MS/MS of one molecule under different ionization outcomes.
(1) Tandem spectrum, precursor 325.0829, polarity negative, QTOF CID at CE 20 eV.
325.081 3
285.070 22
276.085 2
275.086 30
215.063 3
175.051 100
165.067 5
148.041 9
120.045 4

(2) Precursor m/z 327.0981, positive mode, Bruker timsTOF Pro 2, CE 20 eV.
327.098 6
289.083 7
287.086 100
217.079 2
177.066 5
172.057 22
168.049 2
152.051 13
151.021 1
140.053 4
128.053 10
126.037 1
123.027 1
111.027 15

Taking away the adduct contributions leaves 326.0902 from 325.0829 as [M-H]-, 326.0908 from 327.0981 as [M+H]+.
- Determine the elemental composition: C15H16F2N2O2S
- What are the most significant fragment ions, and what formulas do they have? from the [M-H]- precursor, 285.070 C15H13N2O2S-; 275.086 C14H15N2O2S-; 175.051 C9H7N2O2-; 165.067 C8H9N2O2-; 148.041 C8H6NO2-
- Give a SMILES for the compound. O=C(CNc1ccccc1OC(F)F)NCCc1cccs1
